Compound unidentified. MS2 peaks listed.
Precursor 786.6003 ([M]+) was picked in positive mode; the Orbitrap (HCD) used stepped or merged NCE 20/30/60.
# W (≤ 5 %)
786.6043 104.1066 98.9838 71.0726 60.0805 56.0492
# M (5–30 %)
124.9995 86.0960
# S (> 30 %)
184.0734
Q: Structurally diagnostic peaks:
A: 184.0734 = phosphocholine head group, 60.0805 = protonated trimethylamine
Q: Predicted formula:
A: C44H85NO8P+
Q: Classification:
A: Lipids and lipid-like molecules > Glycerophospholipids
Q: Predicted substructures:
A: ester; quaternary ammonium; phosphate; long alkyl chain
Q: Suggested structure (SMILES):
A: CCCCCCCCC=CCCCCCCCC(=O)OCC(COP(=O)(O)OCC[N+](C)(C)C)OC(=O)CCCCCCCC=CCCCCCCCC
